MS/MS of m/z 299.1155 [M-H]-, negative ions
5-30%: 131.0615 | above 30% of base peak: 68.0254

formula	C15H16N4O3
fragments	68.0254 C2H2N3-
rdbe	10
groups	carboxylic acid; amide; benzene ring; pyrrolidine
smiles	O=C(O)C1CCN(C(=O)c2ccccc2Cn2cncn2)C1
instrument	Bruker timsTOF Pro 2
collision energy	40 eV
ccs	167.5
